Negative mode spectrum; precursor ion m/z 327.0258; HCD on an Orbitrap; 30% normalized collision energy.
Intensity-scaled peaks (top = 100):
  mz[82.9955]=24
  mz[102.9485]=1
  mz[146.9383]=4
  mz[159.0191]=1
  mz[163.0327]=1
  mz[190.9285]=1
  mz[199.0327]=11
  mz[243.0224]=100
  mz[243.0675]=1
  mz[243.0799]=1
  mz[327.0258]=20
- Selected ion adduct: [M-H]-
- Empirical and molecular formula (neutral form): C16H12N2O2S2
- Compound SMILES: C(=O)(Nc1ccccc1NC(=O)c1cccs1)c1cccs1
